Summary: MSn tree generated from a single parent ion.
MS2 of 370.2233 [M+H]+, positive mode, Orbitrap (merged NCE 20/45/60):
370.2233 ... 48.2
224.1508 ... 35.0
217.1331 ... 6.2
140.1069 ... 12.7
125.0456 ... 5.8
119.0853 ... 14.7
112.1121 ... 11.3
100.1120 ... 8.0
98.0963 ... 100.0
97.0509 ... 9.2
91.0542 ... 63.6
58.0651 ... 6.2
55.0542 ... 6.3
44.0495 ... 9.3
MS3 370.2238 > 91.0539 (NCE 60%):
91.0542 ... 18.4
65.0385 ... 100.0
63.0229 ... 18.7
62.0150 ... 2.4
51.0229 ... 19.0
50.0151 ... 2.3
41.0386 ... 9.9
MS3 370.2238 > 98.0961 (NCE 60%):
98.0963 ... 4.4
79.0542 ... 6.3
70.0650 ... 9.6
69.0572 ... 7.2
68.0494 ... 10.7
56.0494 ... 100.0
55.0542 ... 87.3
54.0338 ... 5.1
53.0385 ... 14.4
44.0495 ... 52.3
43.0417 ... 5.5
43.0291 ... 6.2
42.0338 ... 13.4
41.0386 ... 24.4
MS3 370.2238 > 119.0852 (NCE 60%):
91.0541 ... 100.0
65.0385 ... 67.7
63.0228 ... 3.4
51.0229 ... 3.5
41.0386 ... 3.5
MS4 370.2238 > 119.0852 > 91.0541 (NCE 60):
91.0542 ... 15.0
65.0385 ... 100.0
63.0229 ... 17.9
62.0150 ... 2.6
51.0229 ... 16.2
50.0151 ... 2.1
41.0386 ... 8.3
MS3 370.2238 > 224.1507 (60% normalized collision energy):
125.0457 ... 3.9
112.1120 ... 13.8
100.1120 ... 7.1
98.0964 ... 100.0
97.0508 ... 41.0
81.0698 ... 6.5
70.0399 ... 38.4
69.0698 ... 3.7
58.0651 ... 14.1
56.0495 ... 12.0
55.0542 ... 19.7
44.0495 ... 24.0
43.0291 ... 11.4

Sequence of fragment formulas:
C20H28N5O2+ -(C13H21N5O2)-> C7H7+
C20H28N5O2+ -(C14H16N4O2)-> C6H12N+
C20H28N5O2+ -(C11H17N5O2)-> C9H11+ -(C2H4)-> C7H7+
C20H28N5O2+ -(C10H10O)-> C10H18N5O+
Question: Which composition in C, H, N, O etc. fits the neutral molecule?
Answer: C20H27N5O2
Question: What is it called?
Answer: N-{1-[2-(azepan-1-yl)-2-oxoethyl]-1H-1,2,4-triazol-3-yl}-2-phenylbutanamide
Question: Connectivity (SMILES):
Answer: CCC(C(=O)Nc1ncn(CC(=O)N2CCCCCC2)n1)c1ccccc1
